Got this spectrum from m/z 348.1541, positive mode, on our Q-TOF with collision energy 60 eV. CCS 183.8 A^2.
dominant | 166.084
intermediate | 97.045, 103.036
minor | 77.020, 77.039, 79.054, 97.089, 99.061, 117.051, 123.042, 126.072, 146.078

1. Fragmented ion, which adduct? [M+H]+
2. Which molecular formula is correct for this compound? C15H20F3N3O3
3. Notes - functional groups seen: ester; amide; methoxy; tertiary amine; piperidine; trifluoromethyl
4. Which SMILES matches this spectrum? C1(C(F)(F)F)CCN(CC(=O)Nc2cc(C)[nH]c2C(=O)OC)CC1
